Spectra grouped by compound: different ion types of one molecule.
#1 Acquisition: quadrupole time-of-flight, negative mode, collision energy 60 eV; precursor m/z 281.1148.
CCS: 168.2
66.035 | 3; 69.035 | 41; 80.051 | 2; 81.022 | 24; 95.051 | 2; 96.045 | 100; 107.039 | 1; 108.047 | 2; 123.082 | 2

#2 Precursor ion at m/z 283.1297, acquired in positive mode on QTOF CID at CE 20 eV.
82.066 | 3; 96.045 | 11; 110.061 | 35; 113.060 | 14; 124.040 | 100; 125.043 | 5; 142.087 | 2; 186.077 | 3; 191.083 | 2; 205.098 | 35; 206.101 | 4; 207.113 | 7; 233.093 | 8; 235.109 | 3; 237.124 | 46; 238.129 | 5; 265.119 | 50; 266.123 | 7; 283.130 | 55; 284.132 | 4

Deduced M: 282.1221 from 281.1148 as [M-H]-, 282.1224 from 283.1297 as [M+H]+.
Q: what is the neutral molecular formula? C13H18N2O5
Fragment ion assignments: from the [M+H]+ precursor, 265.119 C13H17N2O4+, 237.124 C12H17N2O3+, 205.098 C11H13N2O2+, 124.040 C6H6NO2+, 110.061 C6H8NO+
What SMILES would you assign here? CCc1ncoc1C(=O)N1CCC(COC)(C(=O)O)C1
Known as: 1-(4-ethyl-1,3-oxazole-5-carbonyl)-3-(methoxymethyl)pyrrolidine-3-carboxylic acid
